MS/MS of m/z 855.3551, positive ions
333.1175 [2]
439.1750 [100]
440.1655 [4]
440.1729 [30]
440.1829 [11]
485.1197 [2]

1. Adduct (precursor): [2M+Na]+
2. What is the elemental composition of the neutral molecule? C22H23F3N4O
3. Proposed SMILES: Cc1cccc(C)c1NC(=O)CN1CCN(c2ccc(C(F)(F)F)cc2C#N)CC1
4. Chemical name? 2-{4-[2-cyano-4-(trifluoromethyl)phenyl]piperazin-1-yl}-N-(2,6-dimethylphenyl)acetamide
5. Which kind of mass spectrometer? Bruker timsTOF Pro 2
6. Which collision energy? 60 eV
7. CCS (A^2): 279.2
